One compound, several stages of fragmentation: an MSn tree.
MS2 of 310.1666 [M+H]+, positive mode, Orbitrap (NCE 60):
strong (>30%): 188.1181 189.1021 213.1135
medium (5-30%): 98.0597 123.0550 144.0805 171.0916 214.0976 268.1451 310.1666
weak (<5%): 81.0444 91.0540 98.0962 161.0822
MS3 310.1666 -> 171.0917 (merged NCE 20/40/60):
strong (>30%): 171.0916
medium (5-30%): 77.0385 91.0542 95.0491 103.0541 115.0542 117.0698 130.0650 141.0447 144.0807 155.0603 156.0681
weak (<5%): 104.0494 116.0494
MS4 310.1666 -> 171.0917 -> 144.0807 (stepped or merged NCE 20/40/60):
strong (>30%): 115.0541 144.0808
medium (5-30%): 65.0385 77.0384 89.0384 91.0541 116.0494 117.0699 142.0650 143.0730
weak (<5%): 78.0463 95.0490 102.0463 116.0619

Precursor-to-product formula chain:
C17H20N5O+ -(C6H9N3O)-> C11H11N2+ -(CHN)-> C10H10N+
Formula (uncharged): C17H19N5O
Identify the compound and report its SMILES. Cc1cc(C)c2nc(Nc3nc(=O)c(C)c(C)[nH]3)nc(C)c2c1
